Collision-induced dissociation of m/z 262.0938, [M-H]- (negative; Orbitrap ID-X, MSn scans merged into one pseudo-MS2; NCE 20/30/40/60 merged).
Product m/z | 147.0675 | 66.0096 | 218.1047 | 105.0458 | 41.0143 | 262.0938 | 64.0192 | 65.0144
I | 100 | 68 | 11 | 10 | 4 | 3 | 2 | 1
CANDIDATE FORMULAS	C7H17F3N3O2P (+0.1 ppm), C11H21NO2S2 (-1.1 ppm), C11H13N5O3 (-2.9 ppm); 8 CHNOPSFCl formulas within 5 ppm
FORMULA	C11H13N5O3
RDBE	8
SMILES	Cc1cc(C)n2nc(C(=O)N(C)CC(=O)O)nc2n1
